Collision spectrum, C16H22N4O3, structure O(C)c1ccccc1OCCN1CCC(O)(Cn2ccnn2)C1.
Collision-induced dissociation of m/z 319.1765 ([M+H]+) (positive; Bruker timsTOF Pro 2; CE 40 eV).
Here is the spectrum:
82.065;25 = C5H8N+
96.081;63 = C6H10N+
98.061;31 = C5H8NO+
108.081;65 = C7H10N+
110.097;100 = C7H12N+
112.076;45 = C6H10NO+
126.092;49 = C7H12NO+
234.149;46 = C14H20NO2+
Ion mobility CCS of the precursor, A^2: 171.7
